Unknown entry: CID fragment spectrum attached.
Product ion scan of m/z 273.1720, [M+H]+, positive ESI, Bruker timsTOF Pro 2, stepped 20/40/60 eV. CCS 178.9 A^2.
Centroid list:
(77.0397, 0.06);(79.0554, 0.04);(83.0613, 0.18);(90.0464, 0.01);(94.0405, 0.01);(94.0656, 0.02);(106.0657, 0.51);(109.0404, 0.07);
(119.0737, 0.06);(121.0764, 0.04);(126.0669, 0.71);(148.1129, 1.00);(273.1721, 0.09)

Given [M+H]+, one obtains M = 273.1720 - 1.0073 = 272.1647 Da.
Mass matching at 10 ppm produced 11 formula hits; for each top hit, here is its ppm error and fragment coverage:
C12H21FN4O2 -0.5 ppm, 90%
C13H25N2O2P -2.4 ppm, 66%
C15H20N4O +3.7 ppm, 90%
C12H24N4OS -8.7 ppm, 90%
C8H17FN10 +9.4 ppm, 61%
Tied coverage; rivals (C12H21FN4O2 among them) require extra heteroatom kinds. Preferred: C15H20N4O, +3.7 ppm, RDBE 8.
The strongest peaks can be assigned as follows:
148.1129 C10H14N+, loss of C5H7N3O
126.0669 C5H8N3O+, loss of C10H13N
121.0764 C7H9N2+, loss of C8H12N2O
119.0737 C8H9N+, loss of C7H12N3O
109.0404 C5H5N2O+, loss of C10H16N2
106.0657 C7H8N+, loss of C8H13N3O
83.0613 C4H7N2+, loss of C11H14N2O
79.0554 C6H7+, loss of C9H14N4O
77.0397 C6H5+, loss of C9H16N4O; phenyl
Fragment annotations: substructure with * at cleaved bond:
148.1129 *Cc1ccc(NCCC)cc1
126.0669 *NC(=O)c1ccnn1C
121.0764 *NCc1ccc(N*)cc1
109.0404 *C(=O)c1ccnn1C
The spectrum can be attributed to 1-methyl-N-{[4-(propylamino)phenyl]methyl}-1H-pyrazole-5-carboxamide, C15H20N4O, CCCNc1ccc(CNC(=O)c2ccnn2C)cc1.
